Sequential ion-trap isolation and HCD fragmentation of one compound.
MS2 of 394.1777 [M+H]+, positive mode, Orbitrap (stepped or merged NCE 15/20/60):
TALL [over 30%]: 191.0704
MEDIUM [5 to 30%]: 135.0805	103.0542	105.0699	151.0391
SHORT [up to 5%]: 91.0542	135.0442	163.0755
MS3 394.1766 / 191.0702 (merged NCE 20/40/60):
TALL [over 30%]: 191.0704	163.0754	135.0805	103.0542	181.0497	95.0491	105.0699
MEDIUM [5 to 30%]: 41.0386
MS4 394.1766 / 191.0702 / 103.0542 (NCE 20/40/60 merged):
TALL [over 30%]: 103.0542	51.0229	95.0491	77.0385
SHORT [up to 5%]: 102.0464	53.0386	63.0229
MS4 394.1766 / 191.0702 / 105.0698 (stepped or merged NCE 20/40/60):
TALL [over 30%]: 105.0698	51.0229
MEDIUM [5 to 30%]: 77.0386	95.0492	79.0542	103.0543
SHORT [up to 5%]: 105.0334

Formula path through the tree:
C22H24N3O4+, minus C11H13N3O gives C11H11O3+, minus C3H4O3 gives C8H7+
C22H24N3O4+, minus C11H13N3O gives C11H11O3+, minus C3H2O3 gives C8H9+
1. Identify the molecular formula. C22H23N3O4
2. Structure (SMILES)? C=CCOc1cc(OC)ccc1C(=O)NC(C)c1nc(Cc2ccccc2)no1
